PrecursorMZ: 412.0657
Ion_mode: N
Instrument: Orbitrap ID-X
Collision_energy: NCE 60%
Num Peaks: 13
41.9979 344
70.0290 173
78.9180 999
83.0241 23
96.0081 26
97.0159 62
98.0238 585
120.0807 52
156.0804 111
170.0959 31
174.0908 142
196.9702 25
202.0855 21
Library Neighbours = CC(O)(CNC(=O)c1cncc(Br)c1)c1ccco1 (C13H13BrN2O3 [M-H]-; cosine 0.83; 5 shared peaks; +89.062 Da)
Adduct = [M-H]-
Neutral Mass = 413.0739
Formula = C20H20BrN3O2
Precursor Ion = C20H19BrN3O2-
Fragments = 98.0238 C4H4NO2-; 78.9180 Br-; 41.9979 CNO-
Groups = amide; lactam; benzene ring; aryl bromide
Smiles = Cc1ccc(N2CC(C(=O)NN=Cc3ccc(Br)cc3)CC2=O)c(C)c1
